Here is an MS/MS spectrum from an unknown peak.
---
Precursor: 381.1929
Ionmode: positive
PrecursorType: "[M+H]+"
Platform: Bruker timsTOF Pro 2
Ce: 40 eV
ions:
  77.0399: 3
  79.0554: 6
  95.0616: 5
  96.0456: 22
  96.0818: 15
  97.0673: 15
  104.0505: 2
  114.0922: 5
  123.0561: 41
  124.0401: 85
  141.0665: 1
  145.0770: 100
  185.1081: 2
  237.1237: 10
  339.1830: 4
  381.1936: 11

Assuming [M+H]+, subtracting the adduct gives 381.1929 - 1.0073 = 380.1856 Da for the neutral.
Formula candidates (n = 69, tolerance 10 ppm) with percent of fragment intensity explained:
C14H24N10OS +0.3 ppm, 100%
C18H25FN4O4 -0.9 ppm, 100%
C21H24N4O3 +2.1 ppm, 100%
Result: C21H24N4O3 (+2.1 ppm, RDBE 12). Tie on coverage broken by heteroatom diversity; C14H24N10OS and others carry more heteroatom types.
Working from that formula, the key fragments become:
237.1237 C12H17N2O3+, loss of C9H8N2
145.0770 C9H9N2+, loss of C12H16N2O3
124.0401 C6H6NO2+, loss of C15H19N3O
123.0561 C6H7N2O+, loss of C15H18N2O2
97.0673 C6H9O+, loss of C15H16N4O2
96.0818 C6H10N+, loss of C15H15N3O3
96.0456 C5H6NO+, loss of C16H19N3O2
Rough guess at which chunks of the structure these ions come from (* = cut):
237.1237 *CC1CC(O)C(NC(=O)CCc2ccon2)C1
145.0770 *n1ccnc1-c1ccccc1
124.0401 *C(=O)CCc1ccon1
97.0673 *CC1CC(*)C(O)C1
All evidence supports C21H24N4O3 with the connectivity O=C(CCc1ccon1)NC1CC(Cn2ccnc2-c2ccccc2)CC1O.
